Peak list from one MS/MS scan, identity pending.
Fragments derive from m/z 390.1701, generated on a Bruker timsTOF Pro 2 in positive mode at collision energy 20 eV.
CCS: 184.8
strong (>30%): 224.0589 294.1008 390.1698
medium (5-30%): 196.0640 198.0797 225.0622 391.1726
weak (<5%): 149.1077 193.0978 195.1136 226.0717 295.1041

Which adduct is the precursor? [M+H]+. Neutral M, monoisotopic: 389.1619. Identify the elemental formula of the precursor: C19H25ClN5O2+. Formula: C19H24ClN5O2. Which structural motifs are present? amide, pyridine, piperazine, pyrazole, aryl chloride. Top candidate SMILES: CCn1cc(C2OCCC2C(=O)N2CCN(c3ccncc3Cl)CC2)cn1.
